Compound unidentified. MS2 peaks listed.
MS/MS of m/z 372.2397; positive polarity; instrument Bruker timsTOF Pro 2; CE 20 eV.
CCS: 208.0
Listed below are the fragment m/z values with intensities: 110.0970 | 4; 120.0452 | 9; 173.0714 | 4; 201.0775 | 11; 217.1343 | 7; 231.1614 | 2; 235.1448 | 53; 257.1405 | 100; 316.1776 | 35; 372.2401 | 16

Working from [M+H]+: M = 372.2397 - 1.0073 = 371.2324 Da.
29 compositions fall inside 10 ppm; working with C20H29N5O2 (+0.8 ppm; RDBE 9).
Major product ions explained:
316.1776 C16H22N5O2+, loss of butene (C4H8)
257.1405 C14H17N4O+, loss of C6H13NO
235.1448 C13H19N2O2+, loss of C7H11N3
217.1343 C13H17N2O+, loss of C7H13N3O
201.0775 C10H9N4O+, loss of C10H21NO
173.0714 C10H9N2O+, loss of C10H21N3O
120.0452 C7H6NO+, loss of C13H24N4O
110.0970 C7H12N+, loss of C13H18N4O2
Candidate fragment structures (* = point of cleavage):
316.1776 *n1cc(CNc2ccc(C(=O)N3CCC(CO)CC3)cc2)nn1
257.1405 *C(=O)c1ccc(NCc2cn(C(C)(C)C)nn2)cc1
235.1448 *Nc1ccc(C(=O)N2CCC(CO)CC2)cc1
201.0775 *C(=O)c1ccc(NCc2cn(*)nn2)cc1
The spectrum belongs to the C20H29N5O2 compound c1c(CNc2ccc(C(=O)N3CCC(CO)CC3)cc2)nnn1C(C)(C)C.
